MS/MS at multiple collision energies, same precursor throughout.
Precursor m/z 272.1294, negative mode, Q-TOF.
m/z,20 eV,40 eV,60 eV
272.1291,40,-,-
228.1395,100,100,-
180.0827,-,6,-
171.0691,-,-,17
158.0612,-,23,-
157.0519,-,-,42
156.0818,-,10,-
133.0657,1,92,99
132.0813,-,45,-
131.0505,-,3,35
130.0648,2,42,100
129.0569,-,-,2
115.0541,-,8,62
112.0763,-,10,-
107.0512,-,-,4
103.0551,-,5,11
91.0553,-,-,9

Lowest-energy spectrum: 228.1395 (C15H18NO-) on top. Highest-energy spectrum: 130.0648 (C9H8N-) on top.
Adduct	[M-H]-
Fragments	228.1395 C15H18NO-; 171.0691 C11H9NO-; 158.0612 C10H8NO-; 157.0519 C10H7NO-; 133.0657 C9H9O-; 132.0813 C9H10N-; 131.0505 C9H7O-; 130.0648 C9H8N-
Formula	C16H19NO3
Smiles	CCC1(C(=O)N2CCc3c(cccc3C(=O)O)C2)CC1
